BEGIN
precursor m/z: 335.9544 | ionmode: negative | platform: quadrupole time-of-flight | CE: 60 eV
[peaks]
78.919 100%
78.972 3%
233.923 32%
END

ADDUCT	[M-H]-
FORMULA	C10H12BrNO5S
PRECURSOR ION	C10H11BrNO5S-
FRAGMENTS	233.923 C6H5BrNO2S-, 78.919 Br-
DIAGNOSTIC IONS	78.919 = bromide
SMILES	CC(O)(CNS(=O)(=O)c1ccc(Br)cc1)C(=O)O
